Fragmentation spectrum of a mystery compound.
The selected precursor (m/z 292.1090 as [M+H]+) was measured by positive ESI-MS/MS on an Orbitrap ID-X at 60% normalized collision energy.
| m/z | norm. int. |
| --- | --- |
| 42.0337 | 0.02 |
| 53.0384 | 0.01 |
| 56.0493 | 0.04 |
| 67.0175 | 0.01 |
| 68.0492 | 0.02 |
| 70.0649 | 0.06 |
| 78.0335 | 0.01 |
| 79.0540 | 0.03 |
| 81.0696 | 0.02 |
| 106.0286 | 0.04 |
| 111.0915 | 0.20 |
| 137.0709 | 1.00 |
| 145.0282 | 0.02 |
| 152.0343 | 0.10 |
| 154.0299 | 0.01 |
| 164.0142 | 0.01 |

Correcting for [M+H]+, the parent compound comes out at 292.1090 - 1.0073 = 291.1017 Da.
Taking C14H14FN3O3 from the 17 candidates at 5 ppm (-0.7 ppm error, RDBE 9).
Peak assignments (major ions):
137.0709 C7H9N2O+, loss of C7H6FNO2
111.0915 C6H11N2+, loss of C8H4FNO3
106.0286 C6H4NO+, loss of C8H11FN2O2
It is 2-fluoro-5-(1,3,5-trimethyl-1H-pyrazole-4-amido)benzoic acid, C14H14FN3O3; SMILES string Cc1nn(C)c(C)c1C(=O)Nc1ccc(F)c(C(=O)O)c1.
